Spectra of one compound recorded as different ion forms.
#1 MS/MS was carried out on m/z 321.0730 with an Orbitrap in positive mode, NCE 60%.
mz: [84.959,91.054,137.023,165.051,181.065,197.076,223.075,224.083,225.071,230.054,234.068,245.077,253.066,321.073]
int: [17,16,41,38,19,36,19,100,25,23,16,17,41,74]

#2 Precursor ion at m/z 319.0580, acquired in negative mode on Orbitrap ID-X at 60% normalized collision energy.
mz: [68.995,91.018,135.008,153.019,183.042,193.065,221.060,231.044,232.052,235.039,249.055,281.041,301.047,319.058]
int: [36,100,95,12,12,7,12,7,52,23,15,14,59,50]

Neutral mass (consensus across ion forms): 320.0657 from 321.0730 as [M+H]+, 320.0653 from 319.0580 as [M-H]-
formula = C17H11F3O3
fragments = from the [M+H]+ precursor, 253.066 C16H10FO2+, 245.077 C15H11F2O+, 224.083 C15H12O2+, 223.075 C15H11O2+, 91.054 C7H7+
smiles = c1ccc(-c2c(C(F)(F)F)oc3cc(O)ccc3c2=O)c(C)c1
